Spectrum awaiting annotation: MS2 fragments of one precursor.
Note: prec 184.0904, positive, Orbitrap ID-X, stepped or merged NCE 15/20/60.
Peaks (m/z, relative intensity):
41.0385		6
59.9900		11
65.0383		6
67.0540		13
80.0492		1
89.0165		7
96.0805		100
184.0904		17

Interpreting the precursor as [M+H]+ gives M = 184.0904 - 1.0073, i.e. 183.0831 Da.
Of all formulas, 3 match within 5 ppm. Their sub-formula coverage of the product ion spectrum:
C8H13N3S +0.6 ppm, 100%
C7H15ClFNO +2.8 ppm, 0%
C6H15FNO2P +3.7 ppm, 4%
Fragment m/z 59.9900 (CH2NS+) is derivable from C8H13N3S only; C6H15FNO2P lacks the atoms for it.
Result: C8H13N3S explains the most MS/MS signal at +0.6 ppm, RDBE 4.
Annotated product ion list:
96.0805 C6H10N+, loss of C2H4N2S
89.0165 C2H5N2S+, loss of C6H9N
67.0540 C5H7+, loss of C3H7N3S
65.0383 C5H5+, loss of C3H9N3S
59.9900 CH2NS+, loss of C7H12N2
Likely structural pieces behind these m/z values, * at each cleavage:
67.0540 *C(C)(C)C#C
65.0383 *C(C)(C)C#C
The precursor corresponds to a C8H13N3S species with structure N1CN(C(C)(C)C#C)CNC1=S.
